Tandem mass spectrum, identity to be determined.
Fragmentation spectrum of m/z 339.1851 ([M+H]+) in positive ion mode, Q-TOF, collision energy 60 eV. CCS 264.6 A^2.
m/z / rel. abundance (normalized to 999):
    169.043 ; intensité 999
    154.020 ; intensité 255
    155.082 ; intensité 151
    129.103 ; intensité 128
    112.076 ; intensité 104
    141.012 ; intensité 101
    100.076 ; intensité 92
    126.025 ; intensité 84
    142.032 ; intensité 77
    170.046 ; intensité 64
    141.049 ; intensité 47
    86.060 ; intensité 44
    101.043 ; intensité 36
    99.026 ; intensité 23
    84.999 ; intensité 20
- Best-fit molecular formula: C16H26N4O2S
- Canonical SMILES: CCc1nc(NC(=O)N2CC(N3CCOCC3)CC2C)sc1C
